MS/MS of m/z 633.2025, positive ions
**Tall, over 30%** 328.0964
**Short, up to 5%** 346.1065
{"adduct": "[2M+Na]+", "neutral_mass": "305.1063", "formula": "C16H16FNO4", "precursor_ion": "C32H32F2N2NaO8+", "instrument": "Bruker timsTOF Pro 2", "collision_energy": "20 eV", "ccs": "232.4"}
